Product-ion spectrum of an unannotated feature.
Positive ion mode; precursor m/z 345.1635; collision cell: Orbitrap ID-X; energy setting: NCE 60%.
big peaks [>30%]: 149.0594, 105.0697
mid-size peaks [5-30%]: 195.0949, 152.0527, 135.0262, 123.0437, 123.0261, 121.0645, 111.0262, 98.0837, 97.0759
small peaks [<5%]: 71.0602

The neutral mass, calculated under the [M+H]+ assumption, is 345.1635 - 1.0073 = 344.1562 Da.
31 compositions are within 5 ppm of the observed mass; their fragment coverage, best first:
C19H24N2O2S +1.1 ppm, 100%
C16H25FN2O3S -2.2 ppm, 100%
C11H20N8O5 +1.6 ppm, 91%
Rather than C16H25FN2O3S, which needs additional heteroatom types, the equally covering C19H24N2O2S is selected (+1.1 ppm, RDBE 9).
Working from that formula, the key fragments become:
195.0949 C10H15N2S+, loss of C9H10O2
152.0527 C8H10NS+, loss of C11H15NO2
111.0262 C6H7S+, loss of C13H18N2O2
105.0697 C8H9+, loss of C11H16N2O2S
97.0759 C5H9N2+, loss of C14H16O2S
The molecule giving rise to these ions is Cc1cccc(CC(=O)N2CCN(CC(O)c3cccs3)CC2)c1 (C19H24N2O2S).
